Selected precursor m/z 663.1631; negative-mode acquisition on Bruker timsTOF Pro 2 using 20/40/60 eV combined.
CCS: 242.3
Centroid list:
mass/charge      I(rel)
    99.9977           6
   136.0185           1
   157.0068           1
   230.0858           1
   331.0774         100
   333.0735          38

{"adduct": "[2M-H]-", "formula": "C16H14ClFN4O", "smiles": "Cc1nccn1-c1ccc(CNC(=O)c2cc(Cl)c[nH]2)cc1F"}
